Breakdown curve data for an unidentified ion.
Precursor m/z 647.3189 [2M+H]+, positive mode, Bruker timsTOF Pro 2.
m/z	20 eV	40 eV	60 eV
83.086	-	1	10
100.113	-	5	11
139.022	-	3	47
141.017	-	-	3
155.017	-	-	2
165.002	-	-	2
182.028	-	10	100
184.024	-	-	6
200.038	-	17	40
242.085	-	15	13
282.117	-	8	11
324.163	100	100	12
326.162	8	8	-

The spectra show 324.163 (C17H26NO3S+) as the strongest signal at low energy, with 182.028 (C8H8NO2S+) taking its place at high energy.
Q: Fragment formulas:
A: 324.163 C17H26NO3S+, 282.117 C14H20NO3S+, 242.085 C11H16NO3S+, 200.038 C8H10NO3S+, 182.028 C8H8NO2S+, 139.022 C7H7OS+, 100.113 C6H14N+
Q: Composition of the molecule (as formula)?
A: C17H25NO3S
Q: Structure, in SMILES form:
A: CC(C)S(=O)(=O)c1ccc(CC(=O)NCC2(C)CCC2)cc1
Q: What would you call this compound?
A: N-[(1-methylcyclobutyl)methyl]-2-[4-(propane-2-sulfonyl)phenyl]acetamide
